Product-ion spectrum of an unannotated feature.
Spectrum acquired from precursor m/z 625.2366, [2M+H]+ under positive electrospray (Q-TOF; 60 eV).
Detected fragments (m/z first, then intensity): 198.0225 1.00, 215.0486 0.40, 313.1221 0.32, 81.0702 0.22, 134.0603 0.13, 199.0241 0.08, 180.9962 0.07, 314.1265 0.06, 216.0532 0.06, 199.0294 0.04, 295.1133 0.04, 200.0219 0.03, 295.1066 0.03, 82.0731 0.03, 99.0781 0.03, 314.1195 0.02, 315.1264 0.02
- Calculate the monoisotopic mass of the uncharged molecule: 312.1144
- Parent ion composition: C28H41N4O8S2+
- Propose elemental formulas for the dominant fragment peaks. 215.0486 C8H11N2O3S+; 198.0225 C8H8NO3S+; 81.0702 C6H9+
- m/z 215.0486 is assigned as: C8H11N2O3S+
- Identify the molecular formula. C14H20N2O4S
- DBE: 6
- Key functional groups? amide, sulfonamide, benzene ring
- Suggested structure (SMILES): Cc1ccc(S(N)(=O)=O)c(C(=O)NC2CCCOCC2)c1
- Give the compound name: 5-methyl-N-(oxepan-4-yl)-2-sulfamoylbenzamide
